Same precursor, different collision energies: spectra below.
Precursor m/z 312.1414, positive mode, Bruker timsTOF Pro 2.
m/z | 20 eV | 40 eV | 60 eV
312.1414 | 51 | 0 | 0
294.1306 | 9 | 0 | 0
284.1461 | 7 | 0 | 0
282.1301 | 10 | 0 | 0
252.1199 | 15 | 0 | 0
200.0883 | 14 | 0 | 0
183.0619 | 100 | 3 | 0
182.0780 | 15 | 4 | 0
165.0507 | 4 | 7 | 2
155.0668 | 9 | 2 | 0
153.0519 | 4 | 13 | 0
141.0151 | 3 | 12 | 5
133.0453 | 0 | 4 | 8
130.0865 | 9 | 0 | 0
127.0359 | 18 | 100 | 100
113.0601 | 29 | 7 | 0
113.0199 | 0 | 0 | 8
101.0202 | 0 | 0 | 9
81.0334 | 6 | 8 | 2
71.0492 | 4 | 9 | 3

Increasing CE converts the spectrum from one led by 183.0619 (C10H9F2O+) to one led by 127.0359 (C7H5F2+).
{"adduct": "[M+H]+", "formula": "C16H19F2NO3", "smiles": "COC(=O)C(NC1CCOC1c1ccc(F)c(F)c1)C1CC1"}
